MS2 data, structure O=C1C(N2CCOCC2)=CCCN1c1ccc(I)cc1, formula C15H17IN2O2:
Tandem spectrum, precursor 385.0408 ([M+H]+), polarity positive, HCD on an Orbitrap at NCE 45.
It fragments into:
M/Z | int | Ion
:-: | :-: | :-:
82.065 | 49 | C5H8N+
94.065 | 17 | C6H8N+
96.081 | 24 | C6H10N+
110.060 | 33 | C6H8NO+
140.107 | 14 | C8H14NO+
171.092 | 97 | C11H11N2+
173.083 | 13 | C11H11NO+
186.115 | 20 | C12H14N2+
231.962 | 20 | C7H7IN+
313.020 | 100 | C12H14IN2+
341.014 | 95 | C13H14IN2O+
385.041 | 53 | C15H18IN2O2+
